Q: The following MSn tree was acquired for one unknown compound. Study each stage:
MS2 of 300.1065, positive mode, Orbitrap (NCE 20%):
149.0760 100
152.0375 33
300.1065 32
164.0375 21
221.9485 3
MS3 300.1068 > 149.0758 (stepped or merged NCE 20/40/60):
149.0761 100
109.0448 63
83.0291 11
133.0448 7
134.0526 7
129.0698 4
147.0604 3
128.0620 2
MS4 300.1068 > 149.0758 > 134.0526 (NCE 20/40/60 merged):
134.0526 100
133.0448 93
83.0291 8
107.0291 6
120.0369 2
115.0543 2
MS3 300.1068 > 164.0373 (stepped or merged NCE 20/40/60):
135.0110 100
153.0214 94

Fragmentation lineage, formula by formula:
C14H19FNO3S+ -(C4H9NO3S)-> C10H10F+ -(CH3)-> C9H7F+
C14H19FNO3S+ -(C9H9F)-> C5H10NO3S+
1. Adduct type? [M+H]+
2. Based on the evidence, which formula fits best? C14H18FNO3S
3. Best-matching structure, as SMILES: CCS(=O)(=O)CC(=O)N1CCCC1c1cccc(F)c1
4. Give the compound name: 2-(ethanesulfonyl)-1-[2-(3-fluorophenyl)pyrrolidin-1-yl]ethan-1-one
